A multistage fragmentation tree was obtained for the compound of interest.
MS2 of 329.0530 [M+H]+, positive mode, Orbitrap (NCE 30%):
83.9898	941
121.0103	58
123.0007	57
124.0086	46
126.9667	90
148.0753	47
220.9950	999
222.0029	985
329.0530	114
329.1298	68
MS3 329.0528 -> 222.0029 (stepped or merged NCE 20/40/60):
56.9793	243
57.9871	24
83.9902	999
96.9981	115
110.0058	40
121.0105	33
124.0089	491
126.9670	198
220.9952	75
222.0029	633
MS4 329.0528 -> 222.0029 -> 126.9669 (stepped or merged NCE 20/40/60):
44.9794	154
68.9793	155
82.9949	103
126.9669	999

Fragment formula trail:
C15H13N4OS2+ -(C7H7O)-> C8H6N4S2+
Neutral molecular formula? C15H12N4OS2. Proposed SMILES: Cc1ccc(OCc2nnc3sc(-c4cccs4)nn23)cc1.
